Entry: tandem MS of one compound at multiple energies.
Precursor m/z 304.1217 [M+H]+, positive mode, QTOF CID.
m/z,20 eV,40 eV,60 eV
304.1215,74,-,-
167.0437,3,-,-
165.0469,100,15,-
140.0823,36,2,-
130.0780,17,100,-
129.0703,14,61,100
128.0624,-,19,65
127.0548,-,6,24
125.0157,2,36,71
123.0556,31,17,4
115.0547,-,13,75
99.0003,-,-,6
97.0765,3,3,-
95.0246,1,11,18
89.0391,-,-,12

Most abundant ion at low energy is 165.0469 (C10H10Cl+); at high energy it is 129.0703 (C10H9+).
Fragment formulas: 165.0469 C10H10Cl+, 140.0823 C6H10N3O+, 130.0780 C10H10+, 129.0703 C10H9+, 128.0624 C10H8+, 127.0548 C10H7+, 125.0157 C7H6Cl+, 123.0556 C6H7N2O+. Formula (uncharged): C16H18ClN3O. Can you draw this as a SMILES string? CCn1cc(C(=O)NC2CC(c3ccccc3Cl)C2)cn1.
